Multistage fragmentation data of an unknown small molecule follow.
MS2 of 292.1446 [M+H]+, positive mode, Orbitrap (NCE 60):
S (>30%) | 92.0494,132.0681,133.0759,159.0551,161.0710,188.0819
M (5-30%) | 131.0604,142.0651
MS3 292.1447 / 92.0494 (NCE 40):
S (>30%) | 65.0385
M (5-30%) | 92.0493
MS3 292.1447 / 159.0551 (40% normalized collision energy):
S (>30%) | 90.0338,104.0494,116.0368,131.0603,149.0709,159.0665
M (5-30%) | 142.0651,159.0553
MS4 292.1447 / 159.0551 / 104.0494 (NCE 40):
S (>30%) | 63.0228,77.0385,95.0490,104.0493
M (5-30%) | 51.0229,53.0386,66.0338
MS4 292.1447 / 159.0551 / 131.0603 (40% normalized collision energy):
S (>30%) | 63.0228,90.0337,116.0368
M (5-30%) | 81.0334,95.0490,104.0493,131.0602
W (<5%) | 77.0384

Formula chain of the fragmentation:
C18H18N3O+, minus C9H11N gives C9H7N2O+, minus C2HNO gives C7H6N+
C18H18N3O+, minus C9H11N gives C9H7N2O+, minus CO gives C8H7N2+
FORMULA: C18H17N3O
SMILES: Cn1cnc2cc(C(=O)N3CCc4ccccc4C3)ccc21
